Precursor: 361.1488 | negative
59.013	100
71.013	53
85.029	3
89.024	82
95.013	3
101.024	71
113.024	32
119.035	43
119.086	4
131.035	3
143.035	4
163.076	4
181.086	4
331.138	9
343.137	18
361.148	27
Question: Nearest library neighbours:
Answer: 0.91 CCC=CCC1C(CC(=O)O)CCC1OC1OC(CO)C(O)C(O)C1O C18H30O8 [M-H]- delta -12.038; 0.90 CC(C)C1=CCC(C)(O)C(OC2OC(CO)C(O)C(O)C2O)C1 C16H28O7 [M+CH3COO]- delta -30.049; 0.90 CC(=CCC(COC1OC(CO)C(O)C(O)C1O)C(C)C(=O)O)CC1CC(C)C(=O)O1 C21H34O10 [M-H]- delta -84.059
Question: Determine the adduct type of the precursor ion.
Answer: [M-H]-
Question: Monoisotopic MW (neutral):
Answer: 362.1577
Question: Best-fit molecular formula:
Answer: C16H26O9
Question: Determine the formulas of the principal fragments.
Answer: 119.035 C4H7O4-; 101.024 C4H5O3-; 89.024 C3H5O3-; 71.013 C3H3O2-; 59.013 C2H3O2-
Question: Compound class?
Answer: Lipids and lipid-like molecules > Prenol lipids > Terpene glycosides
Question: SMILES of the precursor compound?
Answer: CC1=C(COC2OC(CO)C(O)C(O)C2O)C(C(CO)C(=O)O)CC1
Question: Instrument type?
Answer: Orbitrap ID-X
Question: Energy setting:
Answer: NCE 30%
